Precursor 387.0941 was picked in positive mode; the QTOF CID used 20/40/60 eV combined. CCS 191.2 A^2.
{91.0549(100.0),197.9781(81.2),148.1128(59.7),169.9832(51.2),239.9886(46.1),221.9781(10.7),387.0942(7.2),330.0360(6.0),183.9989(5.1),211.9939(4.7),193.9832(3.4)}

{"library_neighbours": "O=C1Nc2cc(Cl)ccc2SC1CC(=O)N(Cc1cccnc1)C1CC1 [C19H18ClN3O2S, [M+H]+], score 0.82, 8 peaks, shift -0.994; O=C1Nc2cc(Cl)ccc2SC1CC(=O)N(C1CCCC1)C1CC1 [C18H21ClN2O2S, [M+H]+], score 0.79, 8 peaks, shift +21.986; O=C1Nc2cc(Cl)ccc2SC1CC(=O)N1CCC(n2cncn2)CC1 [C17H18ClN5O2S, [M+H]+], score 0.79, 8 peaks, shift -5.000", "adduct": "[M+H]+", "formula": "C20H19ClN2O2S", "rdbe": "12", "smiles": "c12cc(Cl)ccc1SC(CC(=O)N(Cc1ccccc1)C1CC1)C(=O)N2"}
